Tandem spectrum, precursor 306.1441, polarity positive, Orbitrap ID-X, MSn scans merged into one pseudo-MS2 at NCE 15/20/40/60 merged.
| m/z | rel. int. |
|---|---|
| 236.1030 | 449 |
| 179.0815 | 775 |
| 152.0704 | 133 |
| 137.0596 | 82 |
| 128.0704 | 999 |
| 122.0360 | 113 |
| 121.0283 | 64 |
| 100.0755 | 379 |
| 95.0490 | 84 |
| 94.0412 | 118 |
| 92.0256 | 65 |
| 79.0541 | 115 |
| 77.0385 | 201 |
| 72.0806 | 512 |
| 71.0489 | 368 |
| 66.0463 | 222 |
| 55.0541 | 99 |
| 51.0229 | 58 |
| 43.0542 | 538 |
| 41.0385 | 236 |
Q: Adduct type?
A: [M+H]+
Q: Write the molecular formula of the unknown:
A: C15H19N3O4
Q: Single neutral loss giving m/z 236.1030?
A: C4H6O
Q: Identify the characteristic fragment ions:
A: 77.0385 = phenyl
Q: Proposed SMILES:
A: COc1ccc(-c2noc(CNC(=O)C(C)C)n2)cc1OC
